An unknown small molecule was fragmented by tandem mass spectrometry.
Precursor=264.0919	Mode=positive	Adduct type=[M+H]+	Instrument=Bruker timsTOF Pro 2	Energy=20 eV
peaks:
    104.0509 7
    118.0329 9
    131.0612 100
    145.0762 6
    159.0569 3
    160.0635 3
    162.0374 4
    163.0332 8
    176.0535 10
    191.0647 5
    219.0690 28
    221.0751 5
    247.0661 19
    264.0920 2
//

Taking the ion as [M+H]+, the neutral mass is 264.0919 - 1.0073 = 263.0846 Da.
Formula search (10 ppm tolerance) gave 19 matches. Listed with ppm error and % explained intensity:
C11H19ClNO2P +1.6 ppm, 90%
C11H13N5OS +2.1 ppm, 100%
C6H13F4N5S +7.0 ppm, 83%
C13H14ClN3O +7.9 ppm, 85%
C12H14N3O2P +8.6 ppm, 82%
The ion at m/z 118.0329 discriminates the candidates: C11H13N5OS gives C4H8NOS+, while C11H19ClNO2P offers no subformula.
Given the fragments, C11H13N5OS is the most plausible formula (+2.1 ppm; RDBE 8).
Given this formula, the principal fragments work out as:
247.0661 C11H11N4OS+, loss of ammonia (H3N)
219.0690 C10H11N4S+, loss of formamide (or NH3 + CO) (CH3NO)
118.0329 C4H8NOS+, loss of C7H6N4
Substructure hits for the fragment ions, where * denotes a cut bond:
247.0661 *C(=O)C(C)SCc1nnnn1-c1ccccc1
219.0690 *C(C)SCc1nnnn1-c1ccccc1
118.0329 *CSC(C)C(N)=O
The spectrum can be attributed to 2-{[(1-phenyl-1H-1,2,3,4-tetrazol-5-yl)methyl]sulfanyl}propanamide, C11H13N5OS, CC(SCc1nnnn1-c1ccccc1)C(N)=O.
